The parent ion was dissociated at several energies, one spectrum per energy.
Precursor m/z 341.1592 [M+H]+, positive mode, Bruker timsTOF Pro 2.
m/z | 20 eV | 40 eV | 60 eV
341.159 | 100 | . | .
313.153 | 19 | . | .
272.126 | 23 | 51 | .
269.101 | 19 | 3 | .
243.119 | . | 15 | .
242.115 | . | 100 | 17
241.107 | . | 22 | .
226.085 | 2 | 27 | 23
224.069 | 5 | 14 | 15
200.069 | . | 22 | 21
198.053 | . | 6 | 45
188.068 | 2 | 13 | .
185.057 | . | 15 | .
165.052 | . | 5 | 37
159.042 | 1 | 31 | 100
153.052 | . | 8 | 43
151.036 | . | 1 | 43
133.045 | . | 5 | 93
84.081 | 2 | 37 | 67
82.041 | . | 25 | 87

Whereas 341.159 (C16H20F3N4O+) is the most intense fragment under gentle conditions, 159.042 (C8H6F3+) prevails under harsh ones.
1. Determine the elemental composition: C16H19F3N4O
2. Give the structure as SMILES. n1n[nH]cc1CN1CC(c2cccc(C(F)(F)F)c2)OC(C)(C)C1
